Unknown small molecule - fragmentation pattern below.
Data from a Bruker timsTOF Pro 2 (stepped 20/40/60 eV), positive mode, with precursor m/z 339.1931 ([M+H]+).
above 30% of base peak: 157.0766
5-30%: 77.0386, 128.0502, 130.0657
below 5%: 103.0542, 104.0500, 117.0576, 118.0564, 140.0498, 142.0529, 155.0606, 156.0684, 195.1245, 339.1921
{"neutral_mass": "338.1855", "precursor_ion": "C18H23N6O+", "fragments": "157.0766 C10H9N2+, 142.0529 C9H6N2+, 128.0502 C9H6N+, 77.0386 C6H5+", "diagnostic_ions": "77.0386 = phenyl", "formula": "C18H22N6O", "rdbe": "11", "groups": "methoxy; secondary amine; benzene ring; pyrazole", "smiles": "COCc1nc2n(n1)CCCC2NCc1cnn(-c2ccccc2)c1", "name": "2-(methoxymethyl)-N-[(1-phenyl-1H-pyrazol-4-yl)methyl]-5H,6H,7H,8H-[1,2,4]triazolo[1,5-a]pyridin-8-amine"}
